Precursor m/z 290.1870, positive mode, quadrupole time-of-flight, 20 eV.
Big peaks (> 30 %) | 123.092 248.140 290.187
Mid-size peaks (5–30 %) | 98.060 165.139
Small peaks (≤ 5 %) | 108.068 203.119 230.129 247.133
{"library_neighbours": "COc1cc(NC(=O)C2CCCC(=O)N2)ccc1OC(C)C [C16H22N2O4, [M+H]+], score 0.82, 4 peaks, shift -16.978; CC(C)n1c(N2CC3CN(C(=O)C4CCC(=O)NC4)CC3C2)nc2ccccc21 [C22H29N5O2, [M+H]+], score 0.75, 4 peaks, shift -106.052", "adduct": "[M+H]+", "formula": "C16H23N3O2", "precursor_ion": "C16H24N3O2+", "fragments": "248.140 C13H18N3O2+; 165.139 C10H17N2+; 123.092 C7H11N2+; 98.060 C5H8NO+", "smiles": "CC(C)N(C)c1cccc(NC(=O)C2CCCC(=O)N2)c1", "name": "(2R)-N-{3-[methyl(propan-2-yl)amino]phenyl}-6-oxopiperidine-2-carboxamide"}
